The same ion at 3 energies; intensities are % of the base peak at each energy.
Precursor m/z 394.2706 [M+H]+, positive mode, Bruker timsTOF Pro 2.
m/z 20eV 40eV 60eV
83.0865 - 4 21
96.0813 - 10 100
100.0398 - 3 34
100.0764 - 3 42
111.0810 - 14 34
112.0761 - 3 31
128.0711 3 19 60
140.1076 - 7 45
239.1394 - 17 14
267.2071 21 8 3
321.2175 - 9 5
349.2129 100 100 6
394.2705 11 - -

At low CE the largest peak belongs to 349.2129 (C19H29N2O4+); by high CE, 96.0813 (C6H10N+) is largest.
{"fragments": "349.2129 C19H29N2O4+; 267.2071 C15H27N2O2+; 239.1394 C12H19N2O3+; 140.1076 C8H14NO+; 128.0711 C6H10NO2+; 112.0761 C6H10NO+; 111.0810 C7H11O+; 100.0764 C5H10NO+", "formula": "C21H35N3O4", "smiles": "CCCC1CC1C(=O)N1CCOC2(CCN(C(=O)CCC(=O)NCC)CC2)C1"}
